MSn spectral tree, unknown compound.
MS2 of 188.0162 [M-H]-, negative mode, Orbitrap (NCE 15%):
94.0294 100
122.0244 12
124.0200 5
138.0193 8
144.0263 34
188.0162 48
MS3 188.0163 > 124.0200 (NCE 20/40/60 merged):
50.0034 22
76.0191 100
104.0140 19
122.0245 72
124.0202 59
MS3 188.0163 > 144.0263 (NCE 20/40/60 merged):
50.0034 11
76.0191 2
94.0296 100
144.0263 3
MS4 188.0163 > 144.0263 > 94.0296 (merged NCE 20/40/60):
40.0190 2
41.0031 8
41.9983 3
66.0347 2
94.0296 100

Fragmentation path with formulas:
C7H4F2NO3- -(CHFO2)-> C6H3FNO-
C7H4F2NO3- -(CO2)-> C6H4F2NO- -(CF2)-> C5H4NO-
FORMULA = C7H5F2NO3
SMILES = O=C(O)c1cccc(OC(F)F)n1
NAME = 6-(Difluoromethoxy)picolinic acid
